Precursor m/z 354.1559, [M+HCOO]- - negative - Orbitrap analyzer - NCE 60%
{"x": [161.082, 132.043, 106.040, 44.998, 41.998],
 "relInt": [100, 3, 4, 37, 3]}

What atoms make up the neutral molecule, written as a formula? C17H19N5O. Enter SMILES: CCc1nc2c(NC(=O)NCCc3ccccc3)cccn2n1. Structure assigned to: 3-{2-ETHYL-[1,2,4]TRIAZOLO[1,5-A]PYRIDIN-8-YL}-1-(2-PHENYLETHYL)UREA.
